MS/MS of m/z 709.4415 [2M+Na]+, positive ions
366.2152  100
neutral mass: 343.2260
formula: C20H29N3O2
fragments: 366.2152 C20H29N3NaO2+
instrument: Bruker timsTOF Pro 2
collision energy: 40 eV
ccs: 283.0
